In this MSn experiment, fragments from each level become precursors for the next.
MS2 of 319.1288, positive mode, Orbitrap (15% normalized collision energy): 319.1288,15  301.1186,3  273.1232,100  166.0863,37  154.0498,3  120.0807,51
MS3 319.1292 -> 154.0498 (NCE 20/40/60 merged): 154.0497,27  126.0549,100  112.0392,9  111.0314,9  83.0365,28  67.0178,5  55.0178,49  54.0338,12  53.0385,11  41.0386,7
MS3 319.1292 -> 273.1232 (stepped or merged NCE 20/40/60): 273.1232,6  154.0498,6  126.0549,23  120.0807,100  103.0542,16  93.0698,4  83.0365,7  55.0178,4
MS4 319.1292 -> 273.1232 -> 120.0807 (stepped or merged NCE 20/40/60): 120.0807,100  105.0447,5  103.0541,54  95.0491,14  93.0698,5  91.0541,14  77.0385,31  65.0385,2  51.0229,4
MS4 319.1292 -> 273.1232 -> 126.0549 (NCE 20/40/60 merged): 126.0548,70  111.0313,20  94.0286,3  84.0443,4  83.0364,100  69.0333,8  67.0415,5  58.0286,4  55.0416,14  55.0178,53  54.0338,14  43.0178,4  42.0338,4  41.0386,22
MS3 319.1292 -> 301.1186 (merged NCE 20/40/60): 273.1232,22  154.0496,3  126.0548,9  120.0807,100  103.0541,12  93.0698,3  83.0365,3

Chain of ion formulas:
C16H19N2O5+ -(C9H11NO2)-> C7H8NO3+
C16H19N2O5+ -(CH2O2)-> C15H17N2O3+ -(C7H7NO3)-> C8H10N+
C16H19N2O5+ -(CH2O2)-> C15H17N2O3+ -(C9H9NO)-> C6H8NO2+
C16H19N2O5+ -(H2O)-> C16H17N2O4+
{"adduct": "[M+H]+", "formula": "C16H18N2O5", "smiles": "COc1cc(CCC(=O)NC(Cc2ccccc2)C(=O)O)on1"}
